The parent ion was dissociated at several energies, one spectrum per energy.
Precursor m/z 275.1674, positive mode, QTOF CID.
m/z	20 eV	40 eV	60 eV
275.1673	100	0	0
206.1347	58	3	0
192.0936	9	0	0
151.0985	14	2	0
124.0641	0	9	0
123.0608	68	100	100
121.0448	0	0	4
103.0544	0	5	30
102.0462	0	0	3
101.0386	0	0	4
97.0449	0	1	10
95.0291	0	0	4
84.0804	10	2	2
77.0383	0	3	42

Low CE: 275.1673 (C15H20FN4+) most intense. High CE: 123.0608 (C8H8F+) most intense.
What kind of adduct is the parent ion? [M+H]+. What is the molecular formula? C15H19FN4. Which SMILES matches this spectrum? Cc1cc(CN2CCCCC2c2nnc[nH]2)ccc1F.
